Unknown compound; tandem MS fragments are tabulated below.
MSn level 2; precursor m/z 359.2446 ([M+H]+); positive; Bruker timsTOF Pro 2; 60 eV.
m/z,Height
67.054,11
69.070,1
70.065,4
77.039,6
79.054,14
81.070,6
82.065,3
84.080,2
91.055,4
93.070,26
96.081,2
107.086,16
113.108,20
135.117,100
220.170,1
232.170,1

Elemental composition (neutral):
C20H30N4O2
Structural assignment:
Cc1nc(CN2CCCN(C(=O)C3C4CC5CC(C4)CC3C5)CC2)no1
